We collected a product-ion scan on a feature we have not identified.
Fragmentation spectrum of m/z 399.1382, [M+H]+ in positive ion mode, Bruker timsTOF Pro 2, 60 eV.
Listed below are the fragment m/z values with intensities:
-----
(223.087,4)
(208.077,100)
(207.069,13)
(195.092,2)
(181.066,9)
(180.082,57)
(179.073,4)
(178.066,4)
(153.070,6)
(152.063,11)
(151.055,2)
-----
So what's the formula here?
C21H22N2O4S
Functional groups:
amide; benzene ring; pyridine; furan
Molecule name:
N-[(1-benzofuran-2-yl)(pyridin-3-yl)methyl]-2-[1-(methanesulfonylmethyl)cyclopropyl]acetamide
Any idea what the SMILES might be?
CS(=O)(=O)CC1(CC(=O)NC(c2cccnc2)c2cc3ccccc3o2)CC1
